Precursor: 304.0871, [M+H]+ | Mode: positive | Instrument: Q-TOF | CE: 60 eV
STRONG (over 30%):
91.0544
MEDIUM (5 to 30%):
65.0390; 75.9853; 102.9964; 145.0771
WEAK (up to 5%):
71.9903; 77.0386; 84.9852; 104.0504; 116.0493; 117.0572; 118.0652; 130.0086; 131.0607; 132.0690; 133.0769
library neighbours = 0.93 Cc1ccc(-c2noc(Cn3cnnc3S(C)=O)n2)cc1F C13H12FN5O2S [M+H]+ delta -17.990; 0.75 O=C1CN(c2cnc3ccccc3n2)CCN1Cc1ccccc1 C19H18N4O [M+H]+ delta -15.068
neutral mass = 303.0790
formula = C13H13N5O2S
fragments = 145.0771 C9H9N2+; 131.0607 C8H7N2+; 91.0544 C7H7+
rdbe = 10
smiles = Cc1cccc(-c2noc(Cn3cnnc3S(C)=O)n2)c1
name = 5-[(3-methanesulfinyl-4H-1,2,4-triazol-4-yl)methyl]-3-(3-methylphenyl)-1,2,4-oxadiazole
